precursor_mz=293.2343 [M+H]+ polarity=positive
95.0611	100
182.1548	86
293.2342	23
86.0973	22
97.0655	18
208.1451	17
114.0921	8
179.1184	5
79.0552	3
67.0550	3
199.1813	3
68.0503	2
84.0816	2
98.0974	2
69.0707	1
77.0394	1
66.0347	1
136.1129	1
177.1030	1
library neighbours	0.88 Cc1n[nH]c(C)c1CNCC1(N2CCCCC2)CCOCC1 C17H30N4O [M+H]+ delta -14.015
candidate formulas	C13H29FN4O2 (-1.5 ppm), C16H28N4O (+2.4 ppm), C15H33ClN2O (-3.8 ppm), C9H25FN10 (+7.7 ppm), C13H32N4OS (-9.1 ppm); 7 CHNOPSFCl formulas within 10 ppm
formula	C16H28N4O
smiles	Cc1n[nH]cc1CNCC1(N2CCCCC2)CCOCC1
instrument	Bruker timsTOF Pro 2
collision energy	stepped 20/40/60 eV
ccs	169.2
